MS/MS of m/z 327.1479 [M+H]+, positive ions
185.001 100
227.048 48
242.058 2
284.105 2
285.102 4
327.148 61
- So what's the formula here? C16H23ClN2O3
- Molecular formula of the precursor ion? C16H24ClN2O3+
- Structure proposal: COc1cc(C(=O)N2CCCNCC2)cc(Cl)c1OC(C)C
- Which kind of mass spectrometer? Bruker timsTOF Pro 2
- Collision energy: 20 eV
- Collision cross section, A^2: 184.9
